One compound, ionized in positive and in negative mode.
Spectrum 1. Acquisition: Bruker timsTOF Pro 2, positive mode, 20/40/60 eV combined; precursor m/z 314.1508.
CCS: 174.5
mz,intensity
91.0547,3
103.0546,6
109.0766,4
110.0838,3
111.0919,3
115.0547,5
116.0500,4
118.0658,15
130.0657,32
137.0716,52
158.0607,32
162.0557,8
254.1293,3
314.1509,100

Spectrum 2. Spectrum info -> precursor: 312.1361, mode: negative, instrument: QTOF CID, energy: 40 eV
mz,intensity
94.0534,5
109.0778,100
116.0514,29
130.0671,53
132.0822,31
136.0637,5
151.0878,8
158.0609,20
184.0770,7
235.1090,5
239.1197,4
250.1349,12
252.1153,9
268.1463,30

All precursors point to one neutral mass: 313.1435 from 314.1508 as [M+H]+, 313.1434 from 312.1361 as [M-H]-.
Which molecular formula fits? C17H19N3O3. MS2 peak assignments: from the [M-H]- precursor, 268.1463 C16H18N3O-, 132.0822 C9H10N-, 130.0671 C9H8N-, 116.0514 C8H6N-, 109.0778 C6H9N2-. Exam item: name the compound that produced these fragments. 2-[1-(1,3,5-trimethyl-1H-pyrazole-4-carbonyl)-2,3-dihydro-1H-indol-3-yl]acetic acid. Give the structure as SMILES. C1C(CC(=O)O)c2ccccc2N1C(=O)c1c(C)nn(C)c1C.
